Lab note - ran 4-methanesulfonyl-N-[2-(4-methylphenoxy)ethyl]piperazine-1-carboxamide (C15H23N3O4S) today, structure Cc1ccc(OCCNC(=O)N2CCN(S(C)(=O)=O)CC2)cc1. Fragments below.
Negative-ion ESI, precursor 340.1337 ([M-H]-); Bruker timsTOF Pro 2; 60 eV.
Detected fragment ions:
- abundant (>30%): 93.9963 [CH4NO2S-], 107.0507 [C7H7O-]
- less abundant (5-30%): 77.0384 [C6H5-], 78.9729 [HNO2S-], 106.0421 [C5H4N3-], 106.0465
Collision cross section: 184.9
